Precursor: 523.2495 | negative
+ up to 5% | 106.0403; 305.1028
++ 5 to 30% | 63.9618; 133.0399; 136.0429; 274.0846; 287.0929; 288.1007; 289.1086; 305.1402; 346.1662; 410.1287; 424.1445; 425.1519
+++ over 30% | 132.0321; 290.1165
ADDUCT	[M-H]-
NEUTRAL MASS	524.2570
FORMULA	C27H36N6O3S
PRECURSOR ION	C27H35N6O3S-
CLASS	Benzenoids > Benzene and substituted derivatives > Benzenesulfonamides
SMILES	Cc1cnc(Nc2ccc(OCCN3CCCC3)cc2)nc1Nc1cccc(S(=O)(=O)NC(C)(C)C)c1
NAME	Fedratinib
INSTRUMENT	Orbitrap ID-X
COLLISION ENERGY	60% (normalized)
